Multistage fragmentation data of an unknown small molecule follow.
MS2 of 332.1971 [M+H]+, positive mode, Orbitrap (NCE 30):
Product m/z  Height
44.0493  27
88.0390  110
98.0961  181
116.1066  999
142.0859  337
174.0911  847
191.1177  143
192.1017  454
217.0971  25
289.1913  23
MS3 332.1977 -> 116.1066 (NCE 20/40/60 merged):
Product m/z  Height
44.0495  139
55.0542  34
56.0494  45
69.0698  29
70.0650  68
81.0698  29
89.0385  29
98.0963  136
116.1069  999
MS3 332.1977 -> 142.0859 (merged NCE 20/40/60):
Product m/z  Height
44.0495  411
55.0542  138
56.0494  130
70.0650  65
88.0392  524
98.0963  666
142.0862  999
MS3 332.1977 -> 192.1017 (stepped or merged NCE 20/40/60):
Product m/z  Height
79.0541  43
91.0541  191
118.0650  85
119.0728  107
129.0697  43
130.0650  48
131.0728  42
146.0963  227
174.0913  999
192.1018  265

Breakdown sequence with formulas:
C18H26N3O3+ -(C12H12N2O2)-> C6H14NO+
C18H26N3O3+ -(C11H14N2O)-> C7H12NO2+
formula	C18H25N3O3
smiles	O=C(NCc1cccc(N2CCCC2=O)c1)N1CCCC(CO)C1
